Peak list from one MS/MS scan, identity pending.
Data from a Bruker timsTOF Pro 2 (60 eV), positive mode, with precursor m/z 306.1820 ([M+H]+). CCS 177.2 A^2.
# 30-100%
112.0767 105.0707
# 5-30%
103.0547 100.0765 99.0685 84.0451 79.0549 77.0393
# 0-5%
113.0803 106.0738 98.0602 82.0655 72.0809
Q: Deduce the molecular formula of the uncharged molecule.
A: C16H23N3O3
Q: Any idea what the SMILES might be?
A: Cc1ccc(CNC(=O)CN2CCOC(C)C2C(N)=O)cc1
